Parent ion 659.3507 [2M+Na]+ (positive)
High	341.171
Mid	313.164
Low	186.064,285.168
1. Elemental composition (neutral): C15H22N6O2
2. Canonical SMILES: Cc1c(C(=O)N2CC(C)OCC2(C)C)nnn1-c1ccn(C)n1
3. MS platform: Bruker timsTOF Pro 2
4. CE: 40 eV
5. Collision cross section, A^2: 269.0
